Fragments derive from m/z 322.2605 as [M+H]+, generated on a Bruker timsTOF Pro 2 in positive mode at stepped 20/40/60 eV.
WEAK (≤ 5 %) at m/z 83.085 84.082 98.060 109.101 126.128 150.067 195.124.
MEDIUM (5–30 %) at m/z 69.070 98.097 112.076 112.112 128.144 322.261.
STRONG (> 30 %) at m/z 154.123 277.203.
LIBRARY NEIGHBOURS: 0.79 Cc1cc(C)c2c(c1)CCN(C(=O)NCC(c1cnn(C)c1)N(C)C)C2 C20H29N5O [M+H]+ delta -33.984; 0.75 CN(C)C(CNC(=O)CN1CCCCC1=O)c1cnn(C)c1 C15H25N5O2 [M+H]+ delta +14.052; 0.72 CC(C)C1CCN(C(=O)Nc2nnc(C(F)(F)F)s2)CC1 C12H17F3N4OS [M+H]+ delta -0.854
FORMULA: C17H31N5O
FRAGMENTS: 277.203 C15H25N4O+, 154.123 C9H16NO+, 112.112 C7H14N+, 112.076 C6H10NO+, 69.070 C5H9+
DIAGNOSTIC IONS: 84.082 = tetrahydropyridinium (piperidine type)
SMILES: CC(C)C1CCN(C(=O)NCC(c2cnn(C)c2)N(C)C)CC1
